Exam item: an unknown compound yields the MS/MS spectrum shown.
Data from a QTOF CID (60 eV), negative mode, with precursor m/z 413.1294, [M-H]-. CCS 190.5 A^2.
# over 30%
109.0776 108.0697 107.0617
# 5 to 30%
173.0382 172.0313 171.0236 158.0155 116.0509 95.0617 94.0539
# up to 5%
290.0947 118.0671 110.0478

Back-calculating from [M-H]-, 413.1294 + 1.0073 yields a neutral mass of 414.1367 Da.
Of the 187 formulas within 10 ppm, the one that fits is C20H22N4O4S (+1.2 ppm, RDBE 12).
Can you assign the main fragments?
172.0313 C6H8N2O2S-, loss of C14H13N2O2
171.0236 C6H7N2O2S-, loss of C14H14N2O2
109.0776 C6H9N2-, loss of C14H12N2O4S
108.0697 C6H8N2-, loss of C14H13N2O4S
107.0617 C6H7N2-, loss of C14H14N2O4S
Interpreted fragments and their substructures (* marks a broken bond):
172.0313 *Cn1nc(C)c(S(*)(=O)=O)c1C
171.0236 *Cn1nc(C)c(S(*)(=O)=O)c1C
109.0776 *Cn1nc(C)c(*)c1C
108.0697 *Cn1nc(C)c(*)c1C
What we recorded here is 2-[4-(2,3-dihydro-1H-indole-1-sulfonyl)-3,5-dimethyl-1H-pyrazol-1-yl]-N-[(furan-2-yl)methyl]acetamide, with formula C20H22N4O4S and SMILES Cc1nn(CC(=O)NCc2ccco2)c(C)c1S(=O)(=O)N1CCc2ccccc21.
